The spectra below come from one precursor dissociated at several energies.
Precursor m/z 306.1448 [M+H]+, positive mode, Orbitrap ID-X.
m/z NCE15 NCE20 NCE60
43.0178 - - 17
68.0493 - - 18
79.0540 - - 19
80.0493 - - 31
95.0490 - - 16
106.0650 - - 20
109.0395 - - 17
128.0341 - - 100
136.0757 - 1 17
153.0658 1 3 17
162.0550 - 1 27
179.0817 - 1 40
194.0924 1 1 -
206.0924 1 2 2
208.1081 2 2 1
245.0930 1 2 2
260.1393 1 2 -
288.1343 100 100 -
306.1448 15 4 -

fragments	288.1343 C15H18N3O3+, 179.0817 C9H11N2O2+, 162.0550 C9H8NO2+, 153.0658 C7H9N2O2+, 136.0757 C8H10NO+, 109.0395 C5H5N2O+, 106.0650 C7H8N+, 95.0490 C6H7O+
formula	C15H19N3O4
smiles	Cc1cc(C(=O)N2CCN(CC(O)c3ccco3)CC2)no1
